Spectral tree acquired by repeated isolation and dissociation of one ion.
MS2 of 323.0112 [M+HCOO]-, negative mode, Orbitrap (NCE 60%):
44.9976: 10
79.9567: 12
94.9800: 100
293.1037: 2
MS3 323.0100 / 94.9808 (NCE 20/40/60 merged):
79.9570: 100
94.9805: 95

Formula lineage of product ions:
C7H15O10S2-, minus C6H12O7S gives CH3O3S-
Chemical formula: C6H14O8S2. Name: Treosulfan. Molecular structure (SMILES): CS(=O)(=O)OCC(O)C(O)COS(C)(=O)=O.
